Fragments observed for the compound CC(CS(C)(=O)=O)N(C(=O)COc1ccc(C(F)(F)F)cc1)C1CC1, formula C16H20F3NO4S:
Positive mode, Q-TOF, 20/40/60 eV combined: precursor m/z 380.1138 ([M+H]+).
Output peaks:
MZ = [190.090, 145.027, 175.037, 380.114, 127.036, 178.090, 352.119, 121.033, 147.042, 300.120, 150.059, 192.087, 173.033, 70.065, 98.061, 138.092, 96.081, 68.050];
intensity = [100, 54, 35, 26, 17, 17, 13, 10, 10, 8, 6, 6, 6, 5, 5, 4, 4, 2];
ann = ["C8H16NO2S+", "C7H4F3+", "C8H6F3O+", "C16H21F3NO4S+", "", "C7H16NO2S+", "C15H21F3NO3S+", "C4H9O2S+", "C7H6F3+", "C15H17F3NO2+", "C5H12NO2S+", "", "", "C4H8N+", "C5H8NO+", "", "C6H10N+", "C4H6N+"]
CCS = 184.9
